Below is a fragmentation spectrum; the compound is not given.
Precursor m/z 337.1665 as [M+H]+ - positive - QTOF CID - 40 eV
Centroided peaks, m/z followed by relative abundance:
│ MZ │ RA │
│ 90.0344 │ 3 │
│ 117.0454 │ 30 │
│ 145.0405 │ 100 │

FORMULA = C19H20N4O2
SMILES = COc1cccc(N2CCN(C(=O)c3ccc4[nH]cnc4c3)CC2)c1
NAME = 5-[4-(3-methoxyphenyl)piperazine-1-carbonyl]-1H-1,3-benzodiazole
